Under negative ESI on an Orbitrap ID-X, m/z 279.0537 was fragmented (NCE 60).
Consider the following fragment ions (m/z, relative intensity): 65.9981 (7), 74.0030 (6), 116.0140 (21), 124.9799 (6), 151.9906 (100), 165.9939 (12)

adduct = [M-H]-
formula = C13H13ClN2O3
fragments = 165.9939 C7H3ClN2O-; 151.9906 C7H3ClNO-; 116.0140 C7H2NO-
rdbe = 8
smiles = O=C(O)C1CCN(c2noc3ccc(Cl)cc23)CC1
